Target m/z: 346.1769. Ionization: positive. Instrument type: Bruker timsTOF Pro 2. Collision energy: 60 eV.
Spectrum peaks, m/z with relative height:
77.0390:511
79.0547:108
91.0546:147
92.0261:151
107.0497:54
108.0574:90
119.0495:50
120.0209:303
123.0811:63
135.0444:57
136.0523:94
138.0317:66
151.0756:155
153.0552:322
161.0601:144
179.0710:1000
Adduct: [M+H]+
Neutral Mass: 345.1689
Precursor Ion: C18H24N3O4+
Fragments: 179.0710 C10H11O3+, 161.0601 C10H9O2+, 153.0552 C8H9O3+, 151.0756 C9H11O2+, 92.0261 C4H2N3+, 91.0546 C7H7+, 79.0547 C6H7+, 77.0390 C6H5+
Diagnostic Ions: 107.0497 = hydroxybenzyl; 91.0546 = benzyl/tropylium; 77.0390 = phenyl
Formula: C18H23N3O4
Rdbe: 9
Groups: methoxy, tertiary amine, benzene ring, pyrrolidine, imidazole
Smiles: COc1cc(CN2CC(OC)CC2c2ncc[nH]2)cc2c1OCCO2
